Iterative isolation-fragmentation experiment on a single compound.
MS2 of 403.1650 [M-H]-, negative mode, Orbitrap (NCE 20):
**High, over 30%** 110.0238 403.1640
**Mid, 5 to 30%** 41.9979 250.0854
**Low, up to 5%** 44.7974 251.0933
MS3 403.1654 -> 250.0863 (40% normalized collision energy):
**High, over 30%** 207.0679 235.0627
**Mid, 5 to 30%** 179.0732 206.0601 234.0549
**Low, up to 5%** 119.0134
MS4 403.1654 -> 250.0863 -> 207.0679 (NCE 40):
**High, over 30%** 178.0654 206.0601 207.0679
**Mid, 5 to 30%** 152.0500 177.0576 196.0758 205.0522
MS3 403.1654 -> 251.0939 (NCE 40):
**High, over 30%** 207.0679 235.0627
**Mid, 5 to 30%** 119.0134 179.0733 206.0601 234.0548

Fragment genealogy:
C24H23N2O4- -(C8H11NO2)-> C16H12NO2- -(C2H3O)-> C14H9NO-
C24H23N2O4- -(C8H10NO2)-> C16H13NO2-
Candidate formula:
C24H24N2O4
In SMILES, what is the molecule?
CCOc1ccc(C(CNC(=O)c2ccco2)c2c[nH]c3ccccc23)cc1OC
